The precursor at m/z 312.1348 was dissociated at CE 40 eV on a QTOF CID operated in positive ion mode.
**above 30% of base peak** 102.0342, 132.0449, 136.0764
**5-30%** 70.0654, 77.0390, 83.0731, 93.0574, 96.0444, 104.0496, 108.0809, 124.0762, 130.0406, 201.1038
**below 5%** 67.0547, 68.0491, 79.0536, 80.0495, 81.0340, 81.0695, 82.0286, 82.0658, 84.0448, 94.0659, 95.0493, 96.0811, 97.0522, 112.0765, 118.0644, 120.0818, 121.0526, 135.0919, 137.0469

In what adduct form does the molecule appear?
[M+H]+
Mass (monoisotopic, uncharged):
311.1270
Assign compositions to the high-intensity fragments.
201.1038 C12H13N2O+; 136.0764 C8H10NO+; 132.0449 C8H6NO+; 108.0809 C7H10N+; 104.0496 C7H6N+; 102.0342 C7H4N+; 83.0731 C5H9N+; 70.0654 C4H8N+
What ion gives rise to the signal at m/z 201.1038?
C12H13N2O+
List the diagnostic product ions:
77.0390 = phenyl, 70.0654 = pyrrolinium (proline/pyrrolidine immonium)
Suggest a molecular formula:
C17H17N3O3
Groups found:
amide, nitrile, benzene ring, pyrrolidine
Translate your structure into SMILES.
Cc1cc(C2CCCN2C(=O)COc2cccc(C#N)c2)on1
